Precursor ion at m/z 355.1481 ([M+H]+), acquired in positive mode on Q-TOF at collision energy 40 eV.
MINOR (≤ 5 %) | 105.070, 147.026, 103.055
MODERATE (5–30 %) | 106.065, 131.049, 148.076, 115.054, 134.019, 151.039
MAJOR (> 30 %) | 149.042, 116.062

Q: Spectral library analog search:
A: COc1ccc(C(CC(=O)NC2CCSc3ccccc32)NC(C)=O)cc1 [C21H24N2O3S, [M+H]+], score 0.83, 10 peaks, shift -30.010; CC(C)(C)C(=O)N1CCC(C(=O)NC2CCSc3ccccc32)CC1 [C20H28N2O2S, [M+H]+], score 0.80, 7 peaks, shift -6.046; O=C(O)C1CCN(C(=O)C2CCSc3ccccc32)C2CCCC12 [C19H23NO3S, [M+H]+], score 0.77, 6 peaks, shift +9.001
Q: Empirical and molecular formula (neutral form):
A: C20H22N2O2S
Q: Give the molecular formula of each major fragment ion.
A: 149.042 C9H9S+; 148.076 C9H10NO+; 131.049 C9H7O+; 116.062 C9H8+; 106.065 C7H8N+
Q: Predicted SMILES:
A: CC(=O)NC(CC(=O)NC1CCSc2ccccc21)c1ccccc1
